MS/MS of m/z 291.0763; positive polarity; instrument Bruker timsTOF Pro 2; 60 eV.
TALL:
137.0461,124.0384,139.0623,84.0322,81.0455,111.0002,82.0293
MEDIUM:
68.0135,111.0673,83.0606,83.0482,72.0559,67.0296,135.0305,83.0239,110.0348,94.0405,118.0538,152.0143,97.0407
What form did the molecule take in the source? [M+H]+. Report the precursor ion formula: C12H12ClN6O+. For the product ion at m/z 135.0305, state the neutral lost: C7H9ClN2. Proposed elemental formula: C12H11ClN6O. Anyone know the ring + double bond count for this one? 10. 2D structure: CNc1n[nH]c(N)c1-c1nc(-c2cccc(Cl)c2)no1.
